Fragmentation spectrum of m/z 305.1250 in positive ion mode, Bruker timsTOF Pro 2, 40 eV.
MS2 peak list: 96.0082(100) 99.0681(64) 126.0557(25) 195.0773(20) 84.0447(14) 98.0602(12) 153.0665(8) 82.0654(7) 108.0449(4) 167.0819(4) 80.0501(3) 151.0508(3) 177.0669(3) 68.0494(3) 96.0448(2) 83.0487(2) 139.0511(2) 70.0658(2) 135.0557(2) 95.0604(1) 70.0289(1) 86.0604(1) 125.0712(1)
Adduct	[M+H]+
Precursor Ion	C14H17N4O4+
Fragments	195.0773 C9H11N2O3+; 126.0557 C6H8NO2+; 98.0602 C5H8NO+; 96.0082 C4H2NO2+; 84.0447 C4H6NO+
Formula	C14H16N4O4
Rdbe	9
Groups	amide, morpholine
Smiles	CC1OCCN(C(=O)c2ccon2)C1c1nc(C2CC2)no1
Name	(2R,3S)-3-(3-cyclopropyl-1,2,4-oxadiazol-5-yl)-2-methyl-4-(1,2-oxazole-3-carbonyl)morpholine
